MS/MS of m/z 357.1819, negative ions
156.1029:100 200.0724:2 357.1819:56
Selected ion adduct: [M-H]-. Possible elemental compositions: C20H26N2O4 (-0.2 ppm), C10H28Cl2N10 (+4.6 ppm), C20H29ClF2O (+4.7 ppm), C10H25ClF2N10 (-8.0 ppm), C20H27ClN4 (-9.1 ppm); 54 CHNOPSFCl formulas within 10 ppm. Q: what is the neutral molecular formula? C20H26N2O4. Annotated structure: C1CC(CCC(=O)O)CN(C(=O)Cc2ccc(N3CCCC3=O)cc2)C1. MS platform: Bruker timsTOF Pro 2. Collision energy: 20/40/60 eV combined. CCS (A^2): 194.3.
